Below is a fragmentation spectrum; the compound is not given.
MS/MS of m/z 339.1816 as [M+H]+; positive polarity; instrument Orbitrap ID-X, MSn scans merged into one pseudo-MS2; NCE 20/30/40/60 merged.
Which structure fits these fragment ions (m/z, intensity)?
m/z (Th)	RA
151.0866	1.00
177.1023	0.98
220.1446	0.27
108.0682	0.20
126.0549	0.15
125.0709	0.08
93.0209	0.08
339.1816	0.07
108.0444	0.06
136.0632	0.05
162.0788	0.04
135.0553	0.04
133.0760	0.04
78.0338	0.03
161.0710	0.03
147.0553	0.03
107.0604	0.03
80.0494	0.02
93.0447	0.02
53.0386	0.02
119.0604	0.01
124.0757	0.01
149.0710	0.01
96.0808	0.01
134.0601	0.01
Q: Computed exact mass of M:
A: 338.1743
Q: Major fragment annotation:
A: 220.1446 C12H18N3O+; 177.1023 C10H13N2O+; 151.0866 C8H11N2O+; 136.0632 C7H8N2O+; 125.0709 C6H9N2O+; 108.0682 C6H8N2+; 108.0444 C6H6NO+; 93.0209 C5H3NO+
Q: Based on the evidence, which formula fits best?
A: C19H22N4O2
Q: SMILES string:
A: COc1ccnc(N2CCN(C(C)c3nc4ccccc4o3)CC2)c1
